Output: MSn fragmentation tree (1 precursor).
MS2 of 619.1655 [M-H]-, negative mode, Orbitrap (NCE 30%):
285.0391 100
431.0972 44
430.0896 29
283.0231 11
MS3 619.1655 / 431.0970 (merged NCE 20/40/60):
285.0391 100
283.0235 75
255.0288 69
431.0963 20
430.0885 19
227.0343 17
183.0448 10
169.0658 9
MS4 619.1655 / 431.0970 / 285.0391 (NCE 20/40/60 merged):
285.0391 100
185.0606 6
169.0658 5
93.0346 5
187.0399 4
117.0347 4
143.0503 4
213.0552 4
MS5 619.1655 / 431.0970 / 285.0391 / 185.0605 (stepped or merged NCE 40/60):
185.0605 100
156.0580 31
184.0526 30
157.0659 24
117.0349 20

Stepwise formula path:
C29H31O15-, minus C8H12O5 gives C21H19O10-, minus C6H10O4 gives C15H9O6-
Composition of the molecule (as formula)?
C29H32O15
Compound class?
Flavonoid glycosides
Can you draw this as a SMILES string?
C1(Oc2cc(O)c3c(=O)c(OC4OC(C)C(OC(C)=O)C(O)C4O)c(-c4ccc(O)cc4)oc3c2)OC(C)C(O)C(O)C1O
